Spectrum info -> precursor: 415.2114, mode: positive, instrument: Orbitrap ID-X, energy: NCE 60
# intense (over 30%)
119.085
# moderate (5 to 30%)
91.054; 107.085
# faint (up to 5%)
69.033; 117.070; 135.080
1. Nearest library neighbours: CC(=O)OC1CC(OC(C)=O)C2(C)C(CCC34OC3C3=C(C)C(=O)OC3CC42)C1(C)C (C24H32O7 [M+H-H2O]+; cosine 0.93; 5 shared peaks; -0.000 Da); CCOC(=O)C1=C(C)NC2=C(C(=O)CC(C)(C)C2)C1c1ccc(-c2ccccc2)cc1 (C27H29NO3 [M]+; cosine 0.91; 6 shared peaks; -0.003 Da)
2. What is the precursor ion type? [M+H-H2O]+
3. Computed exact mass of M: 432.2148
4. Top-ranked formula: C24H32O7
5. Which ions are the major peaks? 107.085 C8H11+; 91.054 C7H7+
